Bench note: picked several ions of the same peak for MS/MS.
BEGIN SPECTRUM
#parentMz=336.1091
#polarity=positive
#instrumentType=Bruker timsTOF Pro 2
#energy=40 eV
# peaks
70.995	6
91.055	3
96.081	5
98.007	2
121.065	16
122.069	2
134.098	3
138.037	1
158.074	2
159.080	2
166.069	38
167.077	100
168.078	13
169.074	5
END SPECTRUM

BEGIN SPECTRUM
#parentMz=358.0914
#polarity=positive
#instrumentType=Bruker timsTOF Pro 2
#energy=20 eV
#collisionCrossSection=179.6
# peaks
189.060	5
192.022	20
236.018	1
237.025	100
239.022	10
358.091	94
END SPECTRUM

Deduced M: 335.1018 from 336.1091 as [M+H]+; 335.1022 from 358.0914 as [M+Na]+.
FORMULA: C17H21NO2S2
FRAGMENTS: from the [M+Na]+ precursor, 237.025 C9H12NNaOS2+; 192.022 C8H9NaO2S+
SMILES: COc1cccc(CS(=O)Cc2csc(C3CCCC3)n2)c1
